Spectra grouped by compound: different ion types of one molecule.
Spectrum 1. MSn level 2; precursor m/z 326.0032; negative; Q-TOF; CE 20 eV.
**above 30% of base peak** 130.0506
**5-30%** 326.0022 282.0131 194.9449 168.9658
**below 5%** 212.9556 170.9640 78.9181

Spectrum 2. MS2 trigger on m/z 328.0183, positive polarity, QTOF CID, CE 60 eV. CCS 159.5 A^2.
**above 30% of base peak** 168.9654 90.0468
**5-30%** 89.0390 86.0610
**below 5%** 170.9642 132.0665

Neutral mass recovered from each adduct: 327.0105 from 326.0032 as [M-H]-; 327.0110 from 328.0183 as [M+H]+.
formula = C13H14BrNO4
fragments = from the [M-H]- precursor, 282.0131 C12H13BrNO2-, 194.9449 C8H4BrO-, 168.9658 C7H6Br-, 130.0506 C5H8NO3-
smiles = O=C(O)C1COCCN1C(=O)Cc1ccccc1Br
